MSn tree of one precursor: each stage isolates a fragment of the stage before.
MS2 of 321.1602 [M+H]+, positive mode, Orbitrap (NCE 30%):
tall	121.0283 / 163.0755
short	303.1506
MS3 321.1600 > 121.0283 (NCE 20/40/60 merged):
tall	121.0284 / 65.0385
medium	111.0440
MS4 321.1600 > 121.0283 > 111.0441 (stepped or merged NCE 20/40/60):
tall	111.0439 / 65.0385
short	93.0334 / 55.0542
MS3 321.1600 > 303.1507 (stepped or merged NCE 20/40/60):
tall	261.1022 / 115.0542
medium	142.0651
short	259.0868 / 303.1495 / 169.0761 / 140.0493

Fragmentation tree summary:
C20H21N2O2+ -(C13H16N2)-> C7H5O2+
C20H21N2O2+ -(H2O)-> C20H19N2O+
{"formula": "C20H20N2O2", "class": "Quinolines and derivatives", "smiles": "Cc1ccc2cccc(NC(=O)c3ccc(OC(C)C)cc3)c2n1"}
